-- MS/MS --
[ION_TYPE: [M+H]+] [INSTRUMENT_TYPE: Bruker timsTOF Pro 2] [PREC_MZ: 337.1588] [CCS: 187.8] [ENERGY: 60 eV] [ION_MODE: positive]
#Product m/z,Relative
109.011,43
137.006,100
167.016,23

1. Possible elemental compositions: C12H19F3N6O2 (-1.9 ppm), C11H23F3N2O6 (+2.1 ppm), C17H24N2O3S (+2.3 ppm), C16H29ClO3S (-3.2 ppm); 51 CHNOPSFCl formulas within 10 ppm
2. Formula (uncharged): C17H24N2O3S
3. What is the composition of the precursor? C17H25N2O3S+
4. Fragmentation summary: 167.016 C8H7O2S+; 137.006 C7H5OS+; 109.011 C6H5S+
5. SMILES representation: CC(C)(C)C1NC(=O)CCC1NC(=O)c1cc2c(s1)CCOC2
